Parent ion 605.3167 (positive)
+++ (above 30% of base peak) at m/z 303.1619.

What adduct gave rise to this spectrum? [2M+H]+. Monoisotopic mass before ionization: 302.1543. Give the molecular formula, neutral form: C16H19FN4O. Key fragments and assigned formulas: 303.1619 C16H20FN4O+. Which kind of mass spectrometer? Bruker timsTOF Pro 2. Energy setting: 20 eV. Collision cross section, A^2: 244.4.
